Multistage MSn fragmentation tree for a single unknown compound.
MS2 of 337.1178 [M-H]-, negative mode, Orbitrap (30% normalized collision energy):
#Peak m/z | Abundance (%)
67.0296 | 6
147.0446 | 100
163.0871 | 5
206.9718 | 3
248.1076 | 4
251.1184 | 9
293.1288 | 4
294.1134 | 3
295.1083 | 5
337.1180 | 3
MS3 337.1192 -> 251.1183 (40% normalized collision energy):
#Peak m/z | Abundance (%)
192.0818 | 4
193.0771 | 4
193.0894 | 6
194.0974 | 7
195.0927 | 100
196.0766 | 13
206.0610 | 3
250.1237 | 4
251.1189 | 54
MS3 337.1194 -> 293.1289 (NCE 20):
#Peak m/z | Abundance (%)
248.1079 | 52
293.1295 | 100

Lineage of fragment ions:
C19H17N2O4- -(C3H2O3)-> C16H15N2O-
C19H17N2O4- -(CO2)-> C18H17N2O2-
FORMULA	C19H18N2O4
SMILES	CCC(=O)Nc1ccc(NC(=O)CC2OC(=O)c3ccccc32)cc1
